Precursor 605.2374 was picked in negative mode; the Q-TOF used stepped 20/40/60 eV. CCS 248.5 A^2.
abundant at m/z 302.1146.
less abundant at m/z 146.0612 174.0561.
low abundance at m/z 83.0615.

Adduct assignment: [2M-H]-. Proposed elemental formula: C15H17N3O4. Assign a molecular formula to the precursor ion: C30H33N6O8-. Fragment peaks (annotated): 302.1146 C15H16N3O4-; 174.0561 C10H8NO2-; 146.0612 C9H8NO-. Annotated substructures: carboxylic acid; amide; benzene ring. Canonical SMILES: CC(C)c1noc(CCC(=O)Nc2cccc(C(=O)O)c2)n1.
